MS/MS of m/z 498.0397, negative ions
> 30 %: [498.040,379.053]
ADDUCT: [M-H]-
FORMULA: C18H21N5O4S4
SMILES: CCSc1nnc(NC(=O)C2CCN(S(=O)(=O)c3ccc4c(c3)sc(=O)n4C)CC2)s1
INSTRUMENT: Orbitrap ID-X
COLLISION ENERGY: NCE 20
